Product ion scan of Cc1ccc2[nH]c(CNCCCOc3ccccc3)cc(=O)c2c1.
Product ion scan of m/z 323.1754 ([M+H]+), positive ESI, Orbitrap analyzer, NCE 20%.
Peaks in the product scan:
(160.0754, 5) <C10H10NO+>; (172.0755, 9) <C11H10NO+>; (190.0860, 3); (323.1757, 100) <C20H23N2O2+>
